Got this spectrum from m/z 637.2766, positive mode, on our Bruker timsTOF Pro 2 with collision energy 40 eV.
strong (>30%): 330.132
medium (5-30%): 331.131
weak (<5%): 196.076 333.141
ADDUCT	[2M+Na]+
FORMULA	C17H17N5O
NAME	1-{[2-(1H-pyrazol-1-yl)phenyl]methyl}-3-[(pyridin-3-yl)methyl]urea
SMILES	c1ccc(CNC(=O)NCc2ccccc2-n2cccn2)cn1
